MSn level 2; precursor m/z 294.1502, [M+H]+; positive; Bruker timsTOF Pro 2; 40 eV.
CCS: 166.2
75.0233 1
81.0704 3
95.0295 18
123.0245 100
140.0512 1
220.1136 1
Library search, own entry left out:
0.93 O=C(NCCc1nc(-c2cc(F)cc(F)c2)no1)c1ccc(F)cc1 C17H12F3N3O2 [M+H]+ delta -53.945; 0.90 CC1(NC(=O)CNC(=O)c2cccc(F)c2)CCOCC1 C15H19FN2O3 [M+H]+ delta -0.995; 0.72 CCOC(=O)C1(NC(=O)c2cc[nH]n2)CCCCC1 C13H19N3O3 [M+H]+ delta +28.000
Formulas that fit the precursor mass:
C16H20FNO3 (+0.7 ppm), C11H20F5NO2 (+5.1 ppm), C12H16FN7O (+9.8 ppm); 19 CHNOPSFCl formulas within 10 ppm
Which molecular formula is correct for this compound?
C16H20FNO3
Proposed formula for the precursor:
C16H21FNO3+
Which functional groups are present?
ester; amide; benzene ring; aryl fluoride
Proposed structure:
CCOC(=O)C1(NC(=O)c2cccc(F)c2)CCCCC1
